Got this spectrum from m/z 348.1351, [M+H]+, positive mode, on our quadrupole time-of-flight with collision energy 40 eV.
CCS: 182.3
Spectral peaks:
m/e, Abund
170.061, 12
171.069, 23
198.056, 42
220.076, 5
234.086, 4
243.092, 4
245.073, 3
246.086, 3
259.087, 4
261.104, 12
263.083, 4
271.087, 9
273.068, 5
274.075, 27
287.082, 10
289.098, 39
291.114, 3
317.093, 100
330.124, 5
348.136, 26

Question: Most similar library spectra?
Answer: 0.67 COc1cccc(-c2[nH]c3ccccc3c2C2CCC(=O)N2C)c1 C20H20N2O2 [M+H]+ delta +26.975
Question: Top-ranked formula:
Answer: C20H17N3O3
Question: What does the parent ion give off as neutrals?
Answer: CH5N (methylamine) to 317.093
Question: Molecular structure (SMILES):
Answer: CNC(=O)c1cccc(NC(=O)c2cccc(Oc3ccncc3)c2)c1
